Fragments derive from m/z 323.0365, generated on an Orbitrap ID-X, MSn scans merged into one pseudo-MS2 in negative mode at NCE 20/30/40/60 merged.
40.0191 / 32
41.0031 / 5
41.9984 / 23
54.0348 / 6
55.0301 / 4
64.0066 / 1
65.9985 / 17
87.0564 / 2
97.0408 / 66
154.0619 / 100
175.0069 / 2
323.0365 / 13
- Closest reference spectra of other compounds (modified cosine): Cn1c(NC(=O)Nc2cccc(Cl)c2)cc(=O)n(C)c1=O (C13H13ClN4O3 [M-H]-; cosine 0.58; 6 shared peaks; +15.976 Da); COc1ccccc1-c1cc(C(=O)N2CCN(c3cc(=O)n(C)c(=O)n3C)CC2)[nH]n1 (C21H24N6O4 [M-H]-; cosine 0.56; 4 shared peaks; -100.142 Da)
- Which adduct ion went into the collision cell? [M-H]-
- Write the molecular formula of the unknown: C13H13ClN4O2S
- Which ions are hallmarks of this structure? 41.9984 = cyanate
- Which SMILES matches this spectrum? Cn1c(NC(=S)Nc2ccc(Cl)cc2)cc(=O)n(C)c1=O
